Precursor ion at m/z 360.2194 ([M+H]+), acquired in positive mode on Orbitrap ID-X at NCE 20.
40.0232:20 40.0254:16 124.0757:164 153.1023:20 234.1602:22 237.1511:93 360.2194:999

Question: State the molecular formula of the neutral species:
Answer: C19H26FN5O
Question: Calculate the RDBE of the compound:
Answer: 9
Question: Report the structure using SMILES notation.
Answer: C1C2CN(c3ncnc(CC)c3F)CC2CN1Cc1ncoc1C(C)C
